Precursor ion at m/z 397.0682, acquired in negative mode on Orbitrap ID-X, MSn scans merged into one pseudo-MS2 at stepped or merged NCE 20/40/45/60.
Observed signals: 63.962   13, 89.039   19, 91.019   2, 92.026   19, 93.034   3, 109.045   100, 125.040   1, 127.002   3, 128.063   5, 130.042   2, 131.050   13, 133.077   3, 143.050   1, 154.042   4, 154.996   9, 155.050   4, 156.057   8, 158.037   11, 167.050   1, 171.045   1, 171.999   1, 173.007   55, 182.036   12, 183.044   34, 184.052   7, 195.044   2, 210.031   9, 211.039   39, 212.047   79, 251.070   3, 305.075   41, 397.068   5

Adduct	[M-H]-
Candidate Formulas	C19H13F2N4O2P (+2.7 ppm), C12H17ClF2N6O3S (+3.9 ppm), C17H19FN2O4S2 (-3.9 ppm), C12H16F6N2O4S (+5.0 ppm); 111 CHNOPSFCl formulas within 5 ppm
Formula	C17H19FN2O4S2
Groups	aniline nitrogen; sulfonamide; benzene ring; aryl fluoride
Smiles	Cc1ccc(N2CCCS2(=O)=O)cc1NS(=O)(=O)c1ccc(F)cc1C
